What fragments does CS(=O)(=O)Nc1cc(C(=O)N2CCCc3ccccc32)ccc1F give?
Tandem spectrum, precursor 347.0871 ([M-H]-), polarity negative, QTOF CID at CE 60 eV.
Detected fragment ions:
#1 {76.9708, 13}
#2 {78.9862, 11}
#3 {88.0197, 38}
#4 {89.0277, 100}
#5 {108.0264, 4}
#6 {109.0336, 68}
#7 {116.0144, 38}
#8 {116.0502, 6}
#9 {117.0238, 6}
#10 {118.0288, 3}
#11 {124.0559, 3}
#12 {128.0510, 5}
#13 {130.0668, 10}
#14 {136.0203, 16}
#15 {138.0365, 3}
#16 {187.0113, 29}
#17 {191.0617, 10}
#18 {219.0572, 44}
#19 {247.0884, 95}
#20 {267.0945, 18}
Ion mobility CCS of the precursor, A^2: 179.8
